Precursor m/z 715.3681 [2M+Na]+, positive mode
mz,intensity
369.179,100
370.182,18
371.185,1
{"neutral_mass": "346.1893", "formula": "C19H26N2O4", "fragments": "369.179 C19H26N2NaO4+", "instrument": "Bruker timsTOF Pro 2", "collision_energy": "40 eV", "ccs": "261.7"}
